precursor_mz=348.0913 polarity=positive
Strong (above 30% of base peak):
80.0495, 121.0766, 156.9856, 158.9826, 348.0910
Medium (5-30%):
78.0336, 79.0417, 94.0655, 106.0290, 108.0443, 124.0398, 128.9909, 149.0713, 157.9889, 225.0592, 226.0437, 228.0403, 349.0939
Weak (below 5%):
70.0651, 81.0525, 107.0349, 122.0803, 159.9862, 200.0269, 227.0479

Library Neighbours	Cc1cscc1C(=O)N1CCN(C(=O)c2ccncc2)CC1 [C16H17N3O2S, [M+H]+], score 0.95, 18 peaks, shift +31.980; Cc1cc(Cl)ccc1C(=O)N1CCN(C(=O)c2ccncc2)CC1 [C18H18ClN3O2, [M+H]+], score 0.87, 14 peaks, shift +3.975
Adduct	[M+H]+
Formula	C17H15ClFN3O2
Fragments	226.0437 C11H10ClFNO+, 225.0592 C11H11ClFN2+, 156.9856 C7H3ClFO+, 149.0713 C8H9N2O+, 124.0398 C6H6NO2+, 106.0290 C6H4NO+, 80.0495 C5H6N+, 79.0417 C5H5N+
Rdbe	11
Smiles	O=C(c1ccncc1)N1CCN(C(=O)c2ccc(F)c(Cl)c2)CC1
Instrument	Bruker timsTOF Pro 2
Collision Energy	40 eV
Ccs	185.6
